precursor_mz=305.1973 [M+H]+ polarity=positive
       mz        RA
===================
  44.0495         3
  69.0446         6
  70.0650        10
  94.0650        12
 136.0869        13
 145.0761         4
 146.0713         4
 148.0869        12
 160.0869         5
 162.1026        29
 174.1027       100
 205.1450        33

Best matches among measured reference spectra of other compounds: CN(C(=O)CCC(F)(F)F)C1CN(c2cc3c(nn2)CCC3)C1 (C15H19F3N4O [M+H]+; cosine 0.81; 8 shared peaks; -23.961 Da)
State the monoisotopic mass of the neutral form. 304.1899
Suggest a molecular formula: C16H24N4O2
Interpreted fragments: 205.1450 C11H17N4+; 174.1027 C10H12N3+; 162.1026 C9H12N3+; 160.0869 C9H10N3+; 148.0869 C8H10N3+; 136.0869 C7H10N3+; 94.0650 C6H8N+; 70.0650 C4H8N+
List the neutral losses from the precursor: C5H8O2 (a Boc group, as isobutene + CO2) to 205.1450
Output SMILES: CN(C(=O)OC(C)(C)C)C1CN(c2cc3c(nn2)CCC3)C1
Which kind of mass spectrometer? Orbitrap ID-X
Which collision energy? 60% (normalized)
